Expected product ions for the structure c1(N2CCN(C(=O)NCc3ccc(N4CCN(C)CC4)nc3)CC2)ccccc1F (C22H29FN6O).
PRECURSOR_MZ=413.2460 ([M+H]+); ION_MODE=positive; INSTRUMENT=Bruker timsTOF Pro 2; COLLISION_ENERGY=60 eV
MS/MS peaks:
small, <5% | 84.0806 [C5H10N+] 98.0833 [C5H10N2+] 132.0687 146.0837 160.0989 161.1082
medium, 5-30% | 106.0649 [C7H8N+] 121.0759 [C7H9N2+] 133.0400 [C7H5N2O+] 133.0760 [C8H9N2+] 134.0838 138.0712 [C8H9FN+] 147.0914 [C9H11N2+] 190.1337 [C11H16N3+] 202.0978 [C11H12N3O+]
large, >30% | 176.0825 [C9H10N3O+]
